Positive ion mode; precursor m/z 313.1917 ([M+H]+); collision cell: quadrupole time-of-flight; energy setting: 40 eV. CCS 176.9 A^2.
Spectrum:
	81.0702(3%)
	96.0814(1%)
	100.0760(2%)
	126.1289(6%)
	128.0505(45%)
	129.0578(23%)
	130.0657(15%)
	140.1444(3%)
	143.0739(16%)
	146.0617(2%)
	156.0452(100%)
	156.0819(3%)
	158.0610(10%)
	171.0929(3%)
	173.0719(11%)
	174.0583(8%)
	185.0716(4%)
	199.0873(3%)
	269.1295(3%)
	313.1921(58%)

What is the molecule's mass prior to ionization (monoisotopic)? 312.1838
Give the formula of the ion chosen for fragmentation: C19H25N2O2+
What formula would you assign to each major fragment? 173.0719 C10H9N2O+, 156.0452 C10H6NO+, 130.0657 C9H8N+, 129.0578 C9H7N+, 128.0505 C9H6N+
m/z 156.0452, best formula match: C10H6NO+
Assign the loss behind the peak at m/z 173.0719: C9H16O
Assigned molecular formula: C19H24N2O2
IHD? 9
Functional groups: amide, alcohol, benzene ring, pyridine, pyrrolidine
Propose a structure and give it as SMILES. CC(C)CC1(CO)CCCN1C(=O)c1cncc2ccccc12
